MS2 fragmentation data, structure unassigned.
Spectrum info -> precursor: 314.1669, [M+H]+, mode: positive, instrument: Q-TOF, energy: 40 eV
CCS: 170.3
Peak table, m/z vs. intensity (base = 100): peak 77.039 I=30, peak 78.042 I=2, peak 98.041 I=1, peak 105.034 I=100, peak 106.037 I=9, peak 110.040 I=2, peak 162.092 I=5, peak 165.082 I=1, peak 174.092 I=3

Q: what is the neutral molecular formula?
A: C18H20FN3O
Q: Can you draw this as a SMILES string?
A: O=C(c1ccccc1)N1CCCN(Cc2ccncc2F)CC1
Q: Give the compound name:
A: 1-benzoyl-4-[(3-fluoropyridin-4-yl)methyl]-1,4-diazepane
